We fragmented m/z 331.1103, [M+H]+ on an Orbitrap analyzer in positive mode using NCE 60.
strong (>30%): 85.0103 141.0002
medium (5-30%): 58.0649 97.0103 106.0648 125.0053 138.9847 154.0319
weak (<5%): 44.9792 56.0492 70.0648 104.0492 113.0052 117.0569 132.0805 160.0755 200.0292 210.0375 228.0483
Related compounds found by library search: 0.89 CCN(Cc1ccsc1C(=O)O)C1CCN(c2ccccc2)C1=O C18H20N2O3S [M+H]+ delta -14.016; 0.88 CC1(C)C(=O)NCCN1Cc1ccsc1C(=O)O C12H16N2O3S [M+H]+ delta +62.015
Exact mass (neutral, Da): 330.1038
Which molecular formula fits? C17H18N2O3S
What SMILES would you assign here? CN(Cc1ccsc1C(=O)O)C1CCN(c2ccccc2)C1=O
Compound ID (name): 3-{[methyl(2-oxo-1-phenylpyrrolidin-3-yl)amino]methyl}thiophene-2-carboxylic acid
